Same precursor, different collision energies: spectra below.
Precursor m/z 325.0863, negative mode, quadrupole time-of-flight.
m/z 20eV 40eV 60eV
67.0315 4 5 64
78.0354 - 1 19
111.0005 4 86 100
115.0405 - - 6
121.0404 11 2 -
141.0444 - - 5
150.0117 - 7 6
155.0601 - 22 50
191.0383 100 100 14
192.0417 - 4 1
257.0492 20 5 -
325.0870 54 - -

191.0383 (C10H8ClN2-) dominates at low energy and 111.0005 (C6H4Cl-) at high energy.
Anyone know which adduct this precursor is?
[M-H]-
Main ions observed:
257.0492 C14H10ClN2O-, 191.0383 C10H8ClN2-, 155.0601 C10H7N2-, 121.0404 C6H5N2O-, 111.0005 C6H4Cl-, 78.0354 C5H4N-, 67.0315 C3H3N2-
State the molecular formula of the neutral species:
C17H15ClN4O
Write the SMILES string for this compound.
O=C(NCC(c1ccc(Cl)cc1)n1ccnc1)c1ccncc1
